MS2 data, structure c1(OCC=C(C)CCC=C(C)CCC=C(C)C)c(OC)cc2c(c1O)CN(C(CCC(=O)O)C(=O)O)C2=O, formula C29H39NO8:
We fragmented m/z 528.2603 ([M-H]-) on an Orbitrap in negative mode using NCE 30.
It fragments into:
279.0734 999
220.0606 602
235.0839 508
192.0297 208
239.0790 201
267.0735 129
207.0533 85
249.0627 53
224.0551 49
283.0687 45
221.0313 42
208.0600 35
